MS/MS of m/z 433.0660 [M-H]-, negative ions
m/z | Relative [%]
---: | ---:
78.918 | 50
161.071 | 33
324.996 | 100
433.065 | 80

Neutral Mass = 434.0742
Formula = C22H19BrN4O
Precursor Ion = C22H18BrN4O-
Name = 3-[2-(4-BROMOPHENYL)IMIDAZO[1,2-A]PYRIDIN-3-YL]-N-[(PYRIDIN-3-YL)METHYL]PROPANAMIDE
Smiles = O=C(CCc1c(-c2ccc(Br)cc2)nc2ccccn12)NCc1cccnc1
Instrument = Orbitrap ID-X
Collision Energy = 20% (normalized)
